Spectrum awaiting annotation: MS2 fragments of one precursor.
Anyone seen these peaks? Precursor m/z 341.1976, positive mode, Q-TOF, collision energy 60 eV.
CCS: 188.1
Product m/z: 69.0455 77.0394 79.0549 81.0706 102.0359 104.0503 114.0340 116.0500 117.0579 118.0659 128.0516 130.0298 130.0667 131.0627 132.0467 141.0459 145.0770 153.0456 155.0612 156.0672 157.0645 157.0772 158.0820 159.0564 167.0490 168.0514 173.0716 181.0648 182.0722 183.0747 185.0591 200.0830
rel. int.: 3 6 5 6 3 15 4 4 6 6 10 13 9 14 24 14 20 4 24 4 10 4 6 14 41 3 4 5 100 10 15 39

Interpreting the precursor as [M+H]+ gives M = 341.1976 - 1.0073, i.e. 340.1903 Da.
Candidates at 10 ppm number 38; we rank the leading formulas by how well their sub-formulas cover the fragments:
C19H24N4O2 +1.2 ppm, 83%
C15H20N10 +9.1 ppm, 77%
C9H22F2N10O2 +2.3 ppm, 57%
C10H26FN8O2P +0.8 ppm, 56%
Given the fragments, C19H24N4O2 is the most plausible formula (+1.2 ppm; RDBE 10).
Consistent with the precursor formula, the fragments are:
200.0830 C11H10N3O+, loss of C8H15NO
182.0722 C11H8N3+, loss of C8H17NO2
155.0612 C10H7N2+, loss of C9H18N2O2
145.0770 C9H9N2+, loss of C10H16N2O2
141.0459 C9H5N2+, loss of C10H20N2O2
128.0516 C9H6N+, loss of C10H19N3O2
104.0503 C7H6N+, loss of C12H19N3O2
Portions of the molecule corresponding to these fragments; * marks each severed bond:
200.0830 *C(=O)Nc1cn(C)nc1-c1ccccc1
155.0612 *c1cn(C)nc1-c1ccccc1
145.0770 *c1cn(*)nc1-c1ccccc1
141.0459 *c1cn(*)nc1-c1ccccc1
Verdict: Cn1cc(NC(=O)N2CCOC3(CCCC3)C2)c(-c2ccccc2)n1 (formula C19H24N4O2).
